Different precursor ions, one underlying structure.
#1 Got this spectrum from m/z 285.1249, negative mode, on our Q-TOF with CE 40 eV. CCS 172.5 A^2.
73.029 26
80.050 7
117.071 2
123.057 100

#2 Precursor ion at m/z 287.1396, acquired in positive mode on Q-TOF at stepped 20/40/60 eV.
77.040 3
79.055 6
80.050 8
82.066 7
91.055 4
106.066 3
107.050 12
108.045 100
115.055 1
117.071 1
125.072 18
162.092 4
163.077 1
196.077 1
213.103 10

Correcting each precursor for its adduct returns 286.1322 from 285.1249 as [M-H]-, 286.1323 from 287.1396 as [M+H]+.
{"formula": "C16H18N2O3", "fragments": "from the [M+H]+ precursor, 213.103 C13H13N2O+, 125.072 C6H9N2O+, 108.045 C6H6NO+, 82.066 C5H8N+, 80.050 C5H6N+", "smiles": "CC(C(=O)O)C(NC(=O)c1cccn1C)c1ccccc1"}
